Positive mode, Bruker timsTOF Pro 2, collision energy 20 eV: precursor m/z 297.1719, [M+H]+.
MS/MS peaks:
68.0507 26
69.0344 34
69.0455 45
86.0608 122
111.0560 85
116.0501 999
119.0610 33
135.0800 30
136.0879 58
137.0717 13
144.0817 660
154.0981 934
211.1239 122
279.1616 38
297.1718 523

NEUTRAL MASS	296.1637
FRAGMENTS	211.1239 C14H15N2+, 154.0981 C7H12N3O+, 144.0817 C10H10N+, 116.0501 C8H6N+, 86.0608 C4H8NO+
FORMULA	C17H20N4O
RDBE	10
NAME	4-(1-{[(1S,2R,3R)-3-hydroxy-2-(1H-pyrazol-1-yl)cyclobutyl]amino}propyl)benzonitrile
SMILES	CCC(NC1CC(O)C1n1cccn1)c1ccc(C#N)cc1
